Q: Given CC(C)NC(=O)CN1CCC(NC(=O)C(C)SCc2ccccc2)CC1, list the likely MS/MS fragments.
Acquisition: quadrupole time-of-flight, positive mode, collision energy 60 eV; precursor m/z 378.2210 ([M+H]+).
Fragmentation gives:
Mass,intensity
70.0652,0.05
91.0546,1.00
94.0655,0.02
96.0810,0.12
117.0707,0.10
124.0763,0.02
151.0584,0.02
CCS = 194.6
